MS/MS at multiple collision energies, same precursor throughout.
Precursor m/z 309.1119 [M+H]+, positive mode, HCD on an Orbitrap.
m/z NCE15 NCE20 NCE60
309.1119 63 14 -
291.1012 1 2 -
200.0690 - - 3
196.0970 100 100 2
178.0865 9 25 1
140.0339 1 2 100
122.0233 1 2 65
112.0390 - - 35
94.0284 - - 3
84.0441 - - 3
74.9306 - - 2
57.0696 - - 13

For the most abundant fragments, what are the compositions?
178.0865 C10H12NO2+; 122.0233 C6H4NO2+; 57.0696 C4H9+
Suggest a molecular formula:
C14H17ClN4O2
Can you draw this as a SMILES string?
Cc1[nH]nc(NC(=O)c2cccn(CC(C)C)c2=O)c1Cl
